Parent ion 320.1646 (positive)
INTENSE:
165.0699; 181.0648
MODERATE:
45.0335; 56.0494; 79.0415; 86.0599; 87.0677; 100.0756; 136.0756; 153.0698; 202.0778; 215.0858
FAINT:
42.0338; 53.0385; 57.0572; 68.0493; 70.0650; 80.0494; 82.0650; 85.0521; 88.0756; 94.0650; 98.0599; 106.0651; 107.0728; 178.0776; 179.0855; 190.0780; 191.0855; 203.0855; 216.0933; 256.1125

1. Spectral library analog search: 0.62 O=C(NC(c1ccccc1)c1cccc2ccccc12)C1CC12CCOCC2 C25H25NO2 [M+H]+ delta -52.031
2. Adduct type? [M+H]+
3. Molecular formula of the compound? C21H21NO2
4. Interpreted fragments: 215.0858 C17H11+, 181.0648 C13H9O+, 165.0699 C13H9+
5. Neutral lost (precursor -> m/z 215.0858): C4H11NO2
6. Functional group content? alcohol, tertiary amine, benzene ring, morpholine, alkyne
7. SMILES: OC1(CC#CCN2CCOCC2)c2ccccc2-c2ccccc21
8. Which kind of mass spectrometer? Orbitrap ID-X
9. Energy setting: NCE 60
